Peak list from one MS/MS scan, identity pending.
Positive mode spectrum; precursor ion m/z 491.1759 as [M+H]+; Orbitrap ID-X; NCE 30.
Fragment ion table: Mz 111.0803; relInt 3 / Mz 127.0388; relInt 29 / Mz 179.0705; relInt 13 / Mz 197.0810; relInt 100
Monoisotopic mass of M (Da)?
490.1686
Assigned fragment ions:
197.0810 C10H13O4+, 179.0705 C10H11O3+, 127.0388 C6H7O3+
Neutral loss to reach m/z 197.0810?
C11H18O9
Which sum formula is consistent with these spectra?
C21H30O13
Give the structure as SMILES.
C=CC1C(OC2OC(COC3OCC(O)(CO)C3O)C(O)C(O)C2O)OC=C2C(=O)OCCC21
Name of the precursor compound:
6'-O-beta-D-Apiofuranosylsweroside
